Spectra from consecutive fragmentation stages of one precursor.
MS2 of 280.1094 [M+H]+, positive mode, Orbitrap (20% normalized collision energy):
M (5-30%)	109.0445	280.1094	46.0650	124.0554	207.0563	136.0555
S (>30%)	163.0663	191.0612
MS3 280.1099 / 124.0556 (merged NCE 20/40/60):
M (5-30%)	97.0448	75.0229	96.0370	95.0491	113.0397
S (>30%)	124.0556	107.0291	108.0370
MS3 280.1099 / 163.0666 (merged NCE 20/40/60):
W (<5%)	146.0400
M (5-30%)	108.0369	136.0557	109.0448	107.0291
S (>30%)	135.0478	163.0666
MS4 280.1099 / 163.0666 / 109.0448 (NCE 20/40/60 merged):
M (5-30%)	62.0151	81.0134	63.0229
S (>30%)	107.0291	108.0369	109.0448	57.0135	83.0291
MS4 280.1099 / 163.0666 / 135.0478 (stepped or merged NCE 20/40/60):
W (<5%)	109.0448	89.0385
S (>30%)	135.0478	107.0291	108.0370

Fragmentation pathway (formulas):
C13H15FN3O3+, minus C4H7NO3 gives C9H8FN2+, minus C2H2N2 gives C7H6F+
C13H15FN3O3+, minus C4H7NO3 gives C9H8FN2+, minus CH2N gives C8H6FN+
Which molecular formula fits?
C13H14FN3O3
Give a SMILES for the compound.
CN(C)C(=O)Cn1c(Cc2ccc(F)cc2)noc1=O
